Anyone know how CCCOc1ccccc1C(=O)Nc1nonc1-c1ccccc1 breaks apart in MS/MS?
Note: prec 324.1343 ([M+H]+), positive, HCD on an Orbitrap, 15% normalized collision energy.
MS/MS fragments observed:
Dominant at m/z 163.0752.
Intermediate at m/z 119.0490, 135.0802, 324.1335, 107.0489.
Minor at m/z 121.0283, 282.0875.
